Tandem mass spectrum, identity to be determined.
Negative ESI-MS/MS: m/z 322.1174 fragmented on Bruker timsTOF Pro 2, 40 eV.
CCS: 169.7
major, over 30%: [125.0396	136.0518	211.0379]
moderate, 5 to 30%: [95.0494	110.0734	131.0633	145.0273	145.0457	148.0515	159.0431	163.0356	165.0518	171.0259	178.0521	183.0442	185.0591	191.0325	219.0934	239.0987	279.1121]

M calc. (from [M-H]-): 322.1174 + 1.0073 = 323.1247 Da
Accurate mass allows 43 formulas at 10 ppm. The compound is C16H16F3N3O (+0.4 ppm, 9 rings plus double bonds).
Fragment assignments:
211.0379 C11H6F3O-, loss of C5H9N3
171.0259 C11H4FO-, loss of C5H11F2N3
165.0518 C10H7F2-, loss of C6H8FN3O
145.0457 C10H6F-, loss of C6H9F2N3O
145.0273 C7H4F3-, loss of C9H11N3O
136.0518 C6H6N3O-, loss of C10H9F3
125.0396 C10H5-, loss of C6H10F3N3O
Interpreted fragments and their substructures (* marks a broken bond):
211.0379 *C(=O)C1CC1c1ccccc1C(F)(F)F
145.0273 *c1ccccc1C(F)(F)F
136.0518 *C(=O)Nc1c(C)n[nH]c1C
We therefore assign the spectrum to Cc1n[nH]c(C)c1NC(=O)C1CC1c1ccccc1C(F)(F)F, a compound of formula C16H16F3N3O.
